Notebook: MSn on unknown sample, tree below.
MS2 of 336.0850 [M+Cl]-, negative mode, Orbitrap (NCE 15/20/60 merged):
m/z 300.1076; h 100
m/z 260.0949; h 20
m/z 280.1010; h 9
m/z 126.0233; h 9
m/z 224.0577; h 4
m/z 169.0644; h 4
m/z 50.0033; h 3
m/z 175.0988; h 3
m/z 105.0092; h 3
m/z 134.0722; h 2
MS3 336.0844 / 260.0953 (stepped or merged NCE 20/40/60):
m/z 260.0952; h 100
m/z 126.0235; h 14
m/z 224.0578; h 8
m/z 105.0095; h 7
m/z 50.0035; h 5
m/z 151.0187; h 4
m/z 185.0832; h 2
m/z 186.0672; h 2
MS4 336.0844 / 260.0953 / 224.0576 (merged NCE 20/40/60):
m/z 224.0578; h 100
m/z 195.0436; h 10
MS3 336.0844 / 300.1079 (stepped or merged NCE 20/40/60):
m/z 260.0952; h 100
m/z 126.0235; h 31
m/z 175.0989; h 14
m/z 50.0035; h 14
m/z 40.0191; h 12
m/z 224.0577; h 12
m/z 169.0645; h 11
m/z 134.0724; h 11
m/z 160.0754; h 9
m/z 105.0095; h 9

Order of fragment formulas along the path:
C12H14ClF3N5O-, minus ClF2H3 gives C12H11FN5O-, minus CH5F gives C11H6N5O-
C12H14ClF3N5O-, minus ClH gives C12H13F3N5O-
Question: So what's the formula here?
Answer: C12H14F3N5O
Question: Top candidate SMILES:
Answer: Cc1nn(C)c(C)c1-c1cc(C(=O)NCC(F)(F)F)[nH]n1
